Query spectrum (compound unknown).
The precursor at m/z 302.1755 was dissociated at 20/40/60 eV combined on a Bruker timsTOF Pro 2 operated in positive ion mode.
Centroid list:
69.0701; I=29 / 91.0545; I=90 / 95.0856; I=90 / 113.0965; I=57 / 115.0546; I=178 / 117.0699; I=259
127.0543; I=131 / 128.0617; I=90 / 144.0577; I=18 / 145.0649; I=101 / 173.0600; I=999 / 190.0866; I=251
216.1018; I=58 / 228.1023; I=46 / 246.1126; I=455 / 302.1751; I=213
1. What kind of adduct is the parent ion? [M+H]+
2. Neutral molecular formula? C18H23NO3
3. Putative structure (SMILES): CCc1c(C(=O)NC2CCOC(C)(C)C2)oc2ccccc12
4. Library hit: N-(2,2-dimethyloxan-4-yl)-3-ethyl-1-benzofuran-2-carboxamide
